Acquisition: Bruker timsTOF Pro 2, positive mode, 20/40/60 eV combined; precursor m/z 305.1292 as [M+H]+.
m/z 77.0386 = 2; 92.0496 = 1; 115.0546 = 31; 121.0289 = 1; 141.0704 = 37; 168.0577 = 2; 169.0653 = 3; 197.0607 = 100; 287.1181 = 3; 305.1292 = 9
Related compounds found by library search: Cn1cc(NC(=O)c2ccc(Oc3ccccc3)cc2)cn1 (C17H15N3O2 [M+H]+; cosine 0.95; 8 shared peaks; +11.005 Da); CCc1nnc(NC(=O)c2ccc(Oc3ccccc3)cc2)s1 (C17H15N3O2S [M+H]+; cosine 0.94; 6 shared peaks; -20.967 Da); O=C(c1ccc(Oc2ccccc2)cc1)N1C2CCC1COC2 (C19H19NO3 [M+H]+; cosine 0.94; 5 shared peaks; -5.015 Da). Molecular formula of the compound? C19H16N2O2. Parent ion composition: C19H17N2O2+. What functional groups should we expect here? amide; benzene ring; pyridine. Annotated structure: O=C(NCc1ccccn1)c1ccc(Oc2ccccc2)cc1. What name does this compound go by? 4-PHENOXY-N-(PYRIDIN-2-YLMETHYL)BENZAMIDE.
